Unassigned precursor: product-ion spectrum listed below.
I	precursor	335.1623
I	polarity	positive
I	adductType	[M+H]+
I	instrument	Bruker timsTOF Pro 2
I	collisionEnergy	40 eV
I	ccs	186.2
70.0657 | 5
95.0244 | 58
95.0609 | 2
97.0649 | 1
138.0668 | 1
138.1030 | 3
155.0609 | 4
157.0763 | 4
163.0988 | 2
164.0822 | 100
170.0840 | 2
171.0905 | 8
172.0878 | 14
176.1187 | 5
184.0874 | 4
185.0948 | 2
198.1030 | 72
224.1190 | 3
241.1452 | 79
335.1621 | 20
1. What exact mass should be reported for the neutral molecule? 334.1542
2. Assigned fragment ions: 241.1452 C14H17N4+; 198.1030 C12H12N3+; 184.0874 C11H10N3+; 172.0878 C10H10N3+; 164.0822 C8H10N3O+; 155.0609 C10H7N2+; 95.0244 C4H3N2O+; 70.0657 C4H8N+
3. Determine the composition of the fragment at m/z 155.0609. C10H7N2+
4. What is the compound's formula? C18H18N6O
5. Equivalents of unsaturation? 13
6. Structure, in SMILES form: O=C(c1cn[nH]c1)N1CCN(c2ccnc(-c3ccccc3)n2)CC1
